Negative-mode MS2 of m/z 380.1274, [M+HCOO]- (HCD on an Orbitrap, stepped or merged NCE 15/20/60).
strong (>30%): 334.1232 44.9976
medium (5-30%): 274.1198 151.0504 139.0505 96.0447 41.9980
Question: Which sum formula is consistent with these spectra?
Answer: C16H21N3O3S
Question: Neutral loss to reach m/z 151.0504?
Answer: C10H15NO3S
Question: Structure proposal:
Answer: Cc1noc(C)c1C(=O)NCC(c1ccoc1)N1CCSCC1
